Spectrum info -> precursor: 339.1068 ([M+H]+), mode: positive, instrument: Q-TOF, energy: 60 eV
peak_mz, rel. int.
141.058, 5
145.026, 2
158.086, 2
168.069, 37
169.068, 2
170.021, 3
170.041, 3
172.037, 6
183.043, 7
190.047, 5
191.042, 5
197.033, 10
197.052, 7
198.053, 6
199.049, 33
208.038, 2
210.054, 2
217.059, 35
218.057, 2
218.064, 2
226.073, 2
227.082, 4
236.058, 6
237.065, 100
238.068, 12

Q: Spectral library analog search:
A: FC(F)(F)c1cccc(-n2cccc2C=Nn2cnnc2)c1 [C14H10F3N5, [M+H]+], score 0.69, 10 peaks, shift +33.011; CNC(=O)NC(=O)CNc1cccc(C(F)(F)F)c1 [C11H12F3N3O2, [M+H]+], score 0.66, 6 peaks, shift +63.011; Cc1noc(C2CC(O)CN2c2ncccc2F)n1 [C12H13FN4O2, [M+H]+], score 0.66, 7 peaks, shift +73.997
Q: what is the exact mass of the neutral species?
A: 338.0991
Q: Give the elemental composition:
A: C15H13F3N4O2
Q: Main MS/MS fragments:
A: 237.065 C12H8F3N2+; 199.049 C9H6F3N2+; 198.053 C10H7F3N+; 197.033 C9H4F3N2+; 172.037 C8H5F3N+
Q: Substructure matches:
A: alcohol; aniline nitrogen; nitrile; benzene ring; pyrrolidine; trifluoromethyl
Q: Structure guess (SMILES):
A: Cc1nnc(C2CC(O)CN2c2ccc(C(F)(F)F)cc2C#N)o1
